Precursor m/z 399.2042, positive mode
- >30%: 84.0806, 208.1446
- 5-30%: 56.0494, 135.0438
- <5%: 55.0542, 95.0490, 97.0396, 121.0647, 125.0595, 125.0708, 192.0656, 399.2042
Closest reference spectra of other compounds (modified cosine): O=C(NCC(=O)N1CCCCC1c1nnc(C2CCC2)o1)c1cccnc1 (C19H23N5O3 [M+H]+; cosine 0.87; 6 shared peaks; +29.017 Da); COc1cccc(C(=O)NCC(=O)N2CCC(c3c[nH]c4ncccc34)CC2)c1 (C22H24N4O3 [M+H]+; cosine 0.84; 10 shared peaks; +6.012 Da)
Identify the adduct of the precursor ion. [M+H]+
Empirical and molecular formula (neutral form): C21H26N4O4
Major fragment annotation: 208.1446 C11H18N3O+, 192.0656 C10H10NO3+, 135.0438 C8H7O2+, 84.0806 C5H10N+, 56.0494 C3H6N+
Precursor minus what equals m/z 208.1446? C10H9NO3
Key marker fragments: 135.0438 = methylenedioxybenzyl or methoxybenzoyl, 84.0806 = tetrahydropyridinium (piperidine type)
Output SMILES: COc1cccc(C(=O)NCC(=O)N2CCCCC2c2nnc(C3CCC3)o2)c1
MS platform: Orbitrap ID-X, MSn scans merged into one pseudo-MS2
Which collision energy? stepped or merged NCE 15/20/40/60
